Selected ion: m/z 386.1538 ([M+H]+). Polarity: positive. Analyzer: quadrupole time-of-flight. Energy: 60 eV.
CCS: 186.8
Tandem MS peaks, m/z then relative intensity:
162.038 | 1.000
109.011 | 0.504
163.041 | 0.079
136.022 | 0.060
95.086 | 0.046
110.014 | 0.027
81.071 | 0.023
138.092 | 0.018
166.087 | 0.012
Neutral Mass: 385.1460
Precursor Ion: C20H24N3O3S+
Fragments: 162.038 C9H8NS+; 136.022 C7H6NS+; 95.086 C7H11+
Formula: C20H23N3O3S
Smiles: CC(c1nc2ccccc2s1)N(C)C(=O)CN1C(=O)CC2(CCCC2)C1=O
